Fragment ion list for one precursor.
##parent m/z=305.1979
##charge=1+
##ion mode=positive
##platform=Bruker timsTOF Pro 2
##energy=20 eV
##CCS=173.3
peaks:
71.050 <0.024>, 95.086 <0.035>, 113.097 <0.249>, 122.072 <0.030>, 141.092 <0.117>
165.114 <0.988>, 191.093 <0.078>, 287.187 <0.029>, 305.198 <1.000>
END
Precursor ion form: [M+H]+. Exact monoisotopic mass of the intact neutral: 304.1899. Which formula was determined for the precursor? C16H25N4O2+. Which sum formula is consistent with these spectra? C16H24N4O2. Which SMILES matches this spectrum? CCC1OCCCC1C(=O)N1CCN(c2cnccn2)CC1.
